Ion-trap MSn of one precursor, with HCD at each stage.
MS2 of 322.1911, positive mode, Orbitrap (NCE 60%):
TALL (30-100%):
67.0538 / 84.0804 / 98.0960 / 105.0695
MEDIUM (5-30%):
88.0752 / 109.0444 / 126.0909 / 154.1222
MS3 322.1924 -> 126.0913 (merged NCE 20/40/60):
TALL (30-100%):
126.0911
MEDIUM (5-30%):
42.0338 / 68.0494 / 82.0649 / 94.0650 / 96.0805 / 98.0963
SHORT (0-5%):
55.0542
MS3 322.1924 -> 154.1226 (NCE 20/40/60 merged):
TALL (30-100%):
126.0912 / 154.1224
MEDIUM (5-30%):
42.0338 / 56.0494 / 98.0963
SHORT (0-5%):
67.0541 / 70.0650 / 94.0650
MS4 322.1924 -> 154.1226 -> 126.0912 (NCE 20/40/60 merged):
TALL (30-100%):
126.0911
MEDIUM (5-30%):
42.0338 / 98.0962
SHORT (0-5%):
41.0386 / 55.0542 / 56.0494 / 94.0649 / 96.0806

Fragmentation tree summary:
C17H25FN3O2+ -(C10H13FN2O)-> C7H12NO+
C17H25FN3O2+ -(C8H9FN2O)-> C9H16NO+ -(C2H4)-> C7H12NO+
ADDUCT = [M+H]+
FORMULA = C17H24FN3O2
SMILES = O=C(NCc1ccc(F)cc1)NCC1(N2CCOCC2)CCC1
